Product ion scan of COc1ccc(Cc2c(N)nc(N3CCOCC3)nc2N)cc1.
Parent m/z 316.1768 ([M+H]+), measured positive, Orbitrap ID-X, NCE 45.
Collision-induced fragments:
|mz|Abund|Annotation|
|---|---|---|
|96.0554|3||
|121.0646|4|C8H9O+|
|164.0930|16|C7H10N5+|
|208.1193|100|C9H14N5O+|
|272.1509|5|C14H18N5O+|
|316.1771|20|C16H22N5O2+|
